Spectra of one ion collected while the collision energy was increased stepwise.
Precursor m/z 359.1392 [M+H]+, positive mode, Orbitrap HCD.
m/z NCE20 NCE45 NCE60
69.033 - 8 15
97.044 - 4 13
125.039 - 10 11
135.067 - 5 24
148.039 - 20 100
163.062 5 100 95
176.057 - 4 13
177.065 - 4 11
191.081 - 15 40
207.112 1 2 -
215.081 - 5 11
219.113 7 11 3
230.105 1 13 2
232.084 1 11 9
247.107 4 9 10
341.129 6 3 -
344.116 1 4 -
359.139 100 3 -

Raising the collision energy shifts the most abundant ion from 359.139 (C19H20FN2O4+) to 148.039 (C8H6NO2+).
Fragmentation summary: 247.107 C13H15N2O3+; 232.084 C12H12N2O3+; 230.105 C13H14N2O2+; 219.113 C12H15N2O2+; 215.081 C12H11N2O2+; 191.081 C10H11N2O2+; 177.065 C9H9N2O2+; 176.057 C9H8N2O2+. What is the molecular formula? C19H19FN2O4. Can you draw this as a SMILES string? COc1ccc(NC(=O)COc2ccccc2F)cc1N1CCCC1=O. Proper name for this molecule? 2-(2-fluorophenoxy)-N-[4-methoxy-3-(2-oxopyrrolidin-1-yl)phenyl]acetamide.
